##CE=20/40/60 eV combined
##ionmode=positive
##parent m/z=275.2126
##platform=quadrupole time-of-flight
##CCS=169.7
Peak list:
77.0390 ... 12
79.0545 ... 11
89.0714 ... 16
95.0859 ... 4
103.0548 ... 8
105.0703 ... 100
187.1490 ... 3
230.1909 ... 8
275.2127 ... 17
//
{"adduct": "[M+H]+", "formula": "C17H26N2O", "smiles": "Cc1cccc(C2(CNC(C)C(N)=O)CCCCC2)c1"}
